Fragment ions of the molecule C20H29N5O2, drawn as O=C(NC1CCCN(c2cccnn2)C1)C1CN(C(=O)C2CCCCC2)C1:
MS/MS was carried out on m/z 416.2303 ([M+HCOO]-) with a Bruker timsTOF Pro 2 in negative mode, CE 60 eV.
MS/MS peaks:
70.0302 : 8.2; 94.0416 : 42.8; 99.0568 : 9.4; 108.0567 : 2.0; 124.0753 : 2.5; 126.0926 : 49.4; 133.0647 : 2.1; 139.1123 : 14.6; 160.0880 : 3.6; 166.1235 : 100.0; 209.1307 : 2.1; 231.1251 : 38.7; 260.1517 : 16.6
